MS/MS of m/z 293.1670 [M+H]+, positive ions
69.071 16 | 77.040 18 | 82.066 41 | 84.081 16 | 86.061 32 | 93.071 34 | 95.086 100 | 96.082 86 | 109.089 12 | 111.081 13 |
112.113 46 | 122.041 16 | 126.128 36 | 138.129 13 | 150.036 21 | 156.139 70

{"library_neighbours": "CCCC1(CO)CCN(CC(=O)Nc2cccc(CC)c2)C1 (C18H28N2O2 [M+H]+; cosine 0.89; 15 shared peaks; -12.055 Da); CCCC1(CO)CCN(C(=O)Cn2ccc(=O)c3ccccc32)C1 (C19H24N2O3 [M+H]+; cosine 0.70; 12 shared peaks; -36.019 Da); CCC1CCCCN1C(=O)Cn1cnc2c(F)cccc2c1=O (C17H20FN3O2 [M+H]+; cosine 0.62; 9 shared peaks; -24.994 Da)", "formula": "C16H21FN2O2", "fragments": "156.139 C9H18NO+; 112.113 C7H14N+; 96.082 C6H10N+; 95.086 C7H11+; 82.066 C5H8N+", "groups": "alcohol, tertiary amine, benzene ring, pyrrolidine, aryl fluoride", "smiles": "CCCC1(CO)CCN(Cc2nc3ccc(F)cc3o2)C1", "instrument": "Bruker timsTOF Pro 2", "collision_energy": "60 eV", "ccs": "170.4"}
